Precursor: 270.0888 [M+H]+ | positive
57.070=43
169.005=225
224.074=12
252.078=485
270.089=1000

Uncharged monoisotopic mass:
269.0819
Chemical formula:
C13H16ClNO3
Name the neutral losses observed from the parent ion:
H2O (water) to 252.078
Any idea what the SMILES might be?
CC(C)(C)C(=O)NCc1ccc(Cl)c(C(=O)O)c1
Identify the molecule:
2-chloro-5-[(2,2-dimethylpropanamido)methyl]benzoic acid
Which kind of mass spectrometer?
Orbitrap ID-X
CE:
NCE 20%
